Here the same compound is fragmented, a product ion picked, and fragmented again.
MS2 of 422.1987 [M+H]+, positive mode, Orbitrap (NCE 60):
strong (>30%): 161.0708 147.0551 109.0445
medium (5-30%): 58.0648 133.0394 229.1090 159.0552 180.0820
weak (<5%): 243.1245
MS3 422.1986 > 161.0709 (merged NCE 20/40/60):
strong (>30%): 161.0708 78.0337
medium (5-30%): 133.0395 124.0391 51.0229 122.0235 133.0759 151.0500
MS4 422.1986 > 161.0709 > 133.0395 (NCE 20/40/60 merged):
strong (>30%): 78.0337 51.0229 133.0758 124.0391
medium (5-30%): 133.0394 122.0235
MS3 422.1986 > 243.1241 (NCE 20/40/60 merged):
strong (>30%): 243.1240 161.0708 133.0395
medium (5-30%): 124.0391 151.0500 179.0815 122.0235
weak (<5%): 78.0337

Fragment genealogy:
C23H25FN5O2+ -(C10H10FNO)-> C13H15N4O+
FORMULA: C23H24FN5O2
SMILES: O=C(Cc1ccc(F)cc1)N1CCCN(c2ncccc2-c2nc(C3CC3)no2)CC1
NAME: 1-{4-[3-(3-CYCLOPROPYL-1,2,4-OXADIAZOL-5-YL)PYRIDIN-2-YL]-1,4-DIAZEPAN-1-YL}-2-(4-FLUOROPHENYL)ETHAN-1-ONE
